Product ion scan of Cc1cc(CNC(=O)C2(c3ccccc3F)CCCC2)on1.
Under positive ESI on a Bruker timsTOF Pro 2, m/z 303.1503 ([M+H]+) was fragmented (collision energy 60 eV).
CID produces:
strong (> 30 %): m/z 109.0453 [C7H6F+]
medium (5–30 %): m/z 83.0291
weak (≤ 5 %): m/z 96.0449 [C5H6NO+]
CCS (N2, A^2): 169.8
